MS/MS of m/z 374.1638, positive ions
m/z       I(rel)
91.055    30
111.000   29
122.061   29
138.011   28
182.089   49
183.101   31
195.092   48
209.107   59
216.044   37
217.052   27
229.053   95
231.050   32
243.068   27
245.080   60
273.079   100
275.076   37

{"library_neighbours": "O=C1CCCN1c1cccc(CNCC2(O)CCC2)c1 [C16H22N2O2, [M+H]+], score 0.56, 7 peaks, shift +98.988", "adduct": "[M+H]+", "neutral_mass": "373.1557", "formula": "C20H24ClN3O2", "smiles": "O=C(NCC1CCOC1)c1nn(-c2ccc(Cl)cc2)c2c1CCCCC2", "instrument": "Bruker timsTOF Pro 2", "collision_energy": "60 eV", "ccs": "193.0"}
